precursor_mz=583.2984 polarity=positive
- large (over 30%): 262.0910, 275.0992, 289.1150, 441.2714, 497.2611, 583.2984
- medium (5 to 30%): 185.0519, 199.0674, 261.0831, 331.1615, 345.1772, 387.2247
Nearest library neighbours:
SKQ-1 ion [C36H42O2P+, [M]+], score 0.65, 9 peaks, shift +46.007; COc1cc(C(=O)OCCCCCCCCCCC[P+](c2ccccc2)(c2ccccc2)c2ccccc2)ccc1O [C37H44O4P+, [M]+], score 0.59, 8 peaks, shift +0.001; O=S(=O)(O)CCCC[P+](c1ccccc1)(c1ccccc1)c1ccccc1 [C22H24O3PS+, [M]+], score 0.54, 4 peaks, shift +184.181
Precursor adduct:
[M]+
Identify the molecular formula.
C37H44O4P+
Formula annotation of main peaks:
497.2611 C33H38O2P+, 441.2714 C31H38P+, 387.2247 C27H32P+, 289.1150 C20H18P+, 275.0992 C19H16P+, 262.0910 C18H15P+, 199.0674 C13H12P+, 185.0519 C12H10P+
Suggested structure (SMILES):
c1cccc([P+](CCCCCCCCCCC2=C(C)C(=O)C(OC)=C(OC)C2=O)(c2ccccc2)c2ccccc2)c1
Compound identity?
mitoquinone
Instrument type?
Orbitrap ID-X
Which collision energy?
stepped or merged NCE 20/60
